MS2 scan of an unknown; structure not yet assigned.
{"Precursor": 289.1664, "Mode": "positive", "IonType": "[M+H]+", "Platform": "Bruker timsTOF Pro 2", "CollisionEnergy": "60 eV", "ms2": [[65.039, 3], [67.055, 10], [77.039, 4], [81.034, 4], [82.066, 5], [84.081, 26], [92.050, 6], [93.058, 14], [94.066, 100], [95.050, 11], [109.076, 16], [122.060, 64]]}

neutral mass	288.1586
precursor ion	C15H21N4O2+
fragments	122.060 C7H8NO+, 109.076 C6H9N2+, 94.066 C6H8N+, 93.058 C6H7N+, 92.050 C6H6N+, 84.081 C5H10N+, 82.066 C5H8N+, 67.055 C5H7+
formula	C15H20N4O2
rdbe	8
groups	phenol; secondary amine; pyridine
smiles	Cc1ccc(O)c(CNC2(c3noc(C)n3)CCCC2)n1
